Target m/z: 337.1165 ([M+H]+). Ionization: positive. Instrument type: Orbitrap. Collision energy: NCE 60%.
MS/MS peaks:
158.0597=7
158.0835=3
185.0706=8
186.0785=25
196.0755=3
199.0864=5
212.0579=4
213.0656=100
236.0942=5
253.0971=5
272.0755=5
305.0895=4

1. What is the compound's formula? C17H15F3N2O2
2. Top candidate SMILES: COc1ccc(-c2cccnc2)cc1NC(=O)C1(C(F)(F)F)CC1
